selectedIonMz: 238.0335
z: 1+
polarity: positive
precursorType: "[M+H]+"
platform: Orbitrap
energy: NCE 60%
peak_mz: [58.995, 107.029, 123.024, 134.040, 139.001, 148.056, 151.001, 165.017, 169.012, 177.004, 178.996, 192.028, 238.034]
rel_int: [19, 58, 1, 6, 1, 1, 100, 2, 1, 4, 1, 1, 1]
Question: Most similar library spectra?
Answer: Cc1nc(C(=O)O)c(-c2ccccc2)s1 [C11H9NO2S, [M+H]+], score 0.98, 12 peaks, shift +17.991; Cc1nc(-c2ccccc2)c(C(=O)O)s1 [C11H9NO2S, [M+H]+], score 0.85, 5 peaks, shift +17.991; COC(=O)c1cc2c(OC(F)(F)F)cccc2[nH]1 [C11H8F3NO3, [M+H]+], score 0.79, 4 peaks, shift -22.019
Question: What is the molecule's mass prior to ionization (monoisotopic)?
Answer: 237.0260
Question: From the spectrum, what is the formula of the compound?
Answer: C11H8FNO2S
Question: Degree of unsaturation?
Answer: 8
Question: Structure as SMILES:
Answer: c1cc(F)ccc1-c1sc(C)nc1C(=O)O
